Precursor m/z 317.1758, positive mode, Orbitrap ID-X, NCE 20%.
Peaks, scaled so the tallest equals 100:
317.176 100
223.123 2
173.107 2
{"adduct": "[M+H]+", "neutral_mass": "316.1688", "candidate_formulas": "C20H20N4 (-0.9 ppm), C9H25FN6O3S (-2.4 ppm), C11H26ClFN4O3 (+2.5 ppm), C13H26F2O6 (-3.9 ppm), C17H26F2OS (+4.1 ppm); 15 CHNOPSFCl formulas within 5 ppm", "formula": "C20H20N4", "smiles": "c1ccc(N2CC3CCN(c4nccc5ccccc45)C3C2)nc1"}
